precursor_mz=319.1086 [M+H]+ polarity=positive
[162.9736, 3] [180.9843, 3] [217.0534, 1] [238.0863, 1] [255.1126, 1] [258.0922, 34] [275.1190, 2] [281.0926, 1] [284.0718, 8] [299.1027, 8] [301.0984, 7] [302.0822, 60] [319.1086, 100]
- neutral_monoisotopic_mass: 318.1016
- what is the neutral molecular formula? C16H15FN2O4
- Annotate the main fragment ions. 302.0822 C16H13FNO4+; 301.0984 C16H14FN2O3+; 299.1027 C16H15N2O4+; 284.0718 C16H11FNO3+; 258.0922 C15H13FNO2+
- Into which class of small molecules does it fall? Quinoline carboxylic acids
- Proposed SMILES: CC1COc2c(C3(N)CC3)c(F)cc3c(=O)c(C(=O)O)cn1c23
- Name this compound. Pazufloxacin
- Which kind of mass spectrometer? Orbitrap ID-X
- Which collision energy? NCE 20%
